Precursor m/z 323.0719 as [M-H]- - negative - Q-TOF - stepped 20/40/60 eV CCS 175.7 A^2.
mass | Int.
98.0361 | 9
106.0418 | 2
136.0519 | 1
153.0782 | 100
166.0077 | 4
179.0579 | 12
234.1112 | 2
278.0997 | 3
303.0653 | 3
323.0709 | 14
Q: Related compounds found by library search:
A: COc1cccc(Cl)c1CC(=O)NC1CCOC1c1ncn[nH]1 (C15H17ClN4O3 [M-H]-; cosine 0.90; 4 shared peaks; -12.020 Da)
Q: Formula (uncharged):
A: C14H14ClFN4O2
Q: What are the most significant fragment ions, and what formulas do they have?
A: 179.0579 C7H7N4O2-; 153.0782 C6H9N4O-; 98.0361 C3H4N3O-
Q: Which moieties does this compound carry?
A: amide, benzene ring, aryl fluoride, aryl chloride
Q: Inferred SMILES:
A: O=C(Cc1c(F)cccc1Cl)NC1CCOC1c1ncn[nH]1
